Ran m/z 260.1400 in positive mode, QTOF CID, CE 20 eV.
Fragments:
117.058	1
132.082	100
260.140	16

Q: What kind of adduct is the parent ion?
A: [M+H]+
Q: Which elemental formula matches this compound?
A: C14H17N3O2
Q: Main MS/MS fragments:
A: 132.082 C9H10N+
Q: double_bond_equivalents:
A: 8
Q: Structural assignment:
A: O=C1CN(C(=O)CN2CCc3ccccc32)CCN1
